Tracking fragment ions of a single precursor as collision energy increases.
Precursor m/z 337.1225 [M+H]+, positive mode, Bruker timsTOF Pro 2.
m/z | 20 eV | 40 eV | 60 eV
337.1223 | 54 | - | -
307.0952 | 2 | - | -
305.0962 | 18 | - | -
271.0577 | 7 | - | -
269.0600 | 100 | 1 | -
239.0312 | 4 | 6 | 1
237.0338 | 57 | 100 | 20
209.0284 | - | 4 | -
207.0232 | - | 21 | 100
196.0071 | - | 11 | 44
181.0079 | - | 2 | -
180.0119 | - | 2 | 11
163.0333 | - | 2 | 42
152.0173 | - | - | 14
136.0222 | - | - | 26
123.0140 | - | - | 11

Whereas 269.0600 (C11H13N2O4S+) is the most intense fragment under gentle conditions, 207.0232 (C9H7N2O2S+) prevails under harsh ones.
FORMULA	C16H20N2O4S
SMILES	O(C(=O)c1sc2nc(COC)nc(OC)c2c1C)C1CCCC1
